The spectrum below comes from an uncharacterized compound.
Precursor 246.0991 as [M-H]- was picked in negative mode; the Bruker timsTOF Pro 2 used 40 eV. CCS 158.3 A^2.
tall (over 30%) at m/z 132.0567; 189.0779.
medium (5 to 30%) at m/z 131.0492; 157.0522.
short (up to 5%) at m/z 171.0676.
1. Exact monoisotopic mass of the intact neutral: 247.1069
2. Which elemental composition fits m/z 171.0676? C9H7N4-
3. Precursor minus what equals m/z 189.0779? C2H3NO
4. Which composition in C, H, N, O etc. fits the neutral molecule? C11H13N5O2
5. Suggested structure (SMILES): CNC(=O)N(C)C(=O)c1cnc2[nH]nc(C)c2c1
